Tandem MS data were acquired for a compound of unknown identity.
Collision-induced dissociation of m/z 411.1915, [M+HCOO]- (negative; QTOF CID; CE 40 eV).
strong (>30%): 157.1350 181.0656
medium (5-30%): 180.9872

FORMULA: C22H26N2O3
SMILES: CCN(CC(=O)NC(C)(C)C)C(=O)C1c2ccccc2Oc2ccccc21
